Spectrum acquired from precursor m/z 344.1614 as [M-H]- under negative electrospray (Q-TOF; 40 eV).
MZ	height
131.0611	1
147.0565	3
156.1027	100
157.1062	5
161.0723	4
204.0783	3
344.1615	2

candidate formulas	C18H23N3O4 (-0.5 ppm), C14H30F2NO2PS (-4.7 ppm), C16H22F3N3O2 (+6.6 ppm), C13H29ClFN3O2S (+9.8 ppm); 49 CHNOPSFCl formulas within 10 ppm
formula	C18H23N3O4
smiles	Cn1c(=O)n(CC(=O)NC2(C)CCCCC2C(=O)O)c2ccccc21
